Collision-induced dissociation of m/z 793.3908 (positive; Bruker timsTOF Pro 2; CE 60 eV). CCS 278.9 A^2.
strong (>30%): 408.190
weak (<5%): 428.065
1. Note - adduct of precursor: [2M+Na]+
2. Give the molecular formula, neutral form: C21H27N3O4
